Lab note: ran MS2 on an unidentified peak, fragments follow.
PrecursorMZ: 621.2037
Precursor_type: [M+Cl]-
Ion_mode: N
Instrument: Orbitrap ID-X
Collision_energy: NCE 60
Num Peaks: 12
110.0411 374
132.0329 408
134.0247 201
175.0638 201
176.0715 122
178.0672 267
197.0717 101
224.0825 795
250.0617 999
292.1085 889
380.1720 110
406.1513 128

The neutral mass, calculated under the [M+Cl]- assumption, is 621.2037 - 34.9694 = 586.2343 Da.
Got 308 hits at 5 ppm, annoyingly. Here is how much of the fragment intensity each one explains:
C23H33ClF2N10O4 0.0 ppm, 100%
C20H36F2N8O8S -0.3 ppm, 100%
C31H31FN6O5 +0.5 ppm, 100%
Candidate C31H31FN6O5 preferred (+0.5 ppm, RDBE 19); candidates such as C23H33ClF2N10O4 achieve the same coverage only with more heteroatom kinds.
Product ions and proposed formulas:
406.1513 C21H20N5O4-, loss of C10H11ClFNO
380.1720 C20H22N5O3-, loss of C11H9ClFNO2
224.0825 C13H10N3O-, loss of C18H21ClFN3O4
178.0672 C10H9FNO-, loss of C21H22ClN5O4
176.0715 C10H10NO2-, loss of C21H21ClFN5O3
134.0247 C7H4NO2-, loss of C24H27ClFN5O3
110.0411 C6H5FN-, loss of C25H26ClN5O5
Our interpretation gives Tyrosine kinase inhibitor (C31H31FN6O5): N(C(=O)C1(C(=O)Nc2ccc(F)cc2)CC1)c1ccc(Oc2ccnc3[nH]c(C(=O)NCCN4CCOCC4)cc23)cc1
